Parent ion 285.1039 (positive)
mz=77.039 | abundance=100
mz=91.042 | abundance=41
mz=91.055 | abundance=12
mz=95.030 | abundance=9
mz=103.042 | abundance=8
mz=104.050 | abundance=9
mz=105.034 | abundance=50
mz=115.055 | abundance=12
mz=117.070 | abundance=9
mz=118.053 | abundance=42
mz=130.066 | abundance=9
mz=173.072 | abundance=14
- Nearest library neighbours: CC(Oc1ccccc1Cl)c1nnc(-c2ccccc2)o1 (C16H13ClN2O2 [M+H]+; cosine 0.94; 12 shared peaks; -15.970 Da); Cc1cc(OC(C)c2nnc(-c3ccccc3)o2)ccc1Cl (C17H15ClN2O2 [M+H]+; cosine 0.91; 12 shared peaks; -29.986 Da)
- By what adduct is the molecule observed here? [M+H]+
- Neutral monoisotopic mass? 284.0961
- Formulas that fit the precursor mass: C10H19Cl2FN4 (-1.6 ppm), C16H13FN2O2 (+1.8 ppm), C8H17FN4O4S (+4.1 ppm); 30 CHNOPSFCl formulas within 10 ppm
- what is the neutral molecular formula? C16H13FN2O2
- Fragmentation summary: 95.030 C6H4F+; 91.055 C7H7+; 77.039 C6H5+
- What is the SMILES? CC(Oc1ccccc1F)c1nnc(-c2ccccc2)o1
- MS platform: Bruker timsTOF Pro 2
- Collision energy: 60 eV
- Collision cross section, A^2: 163.7
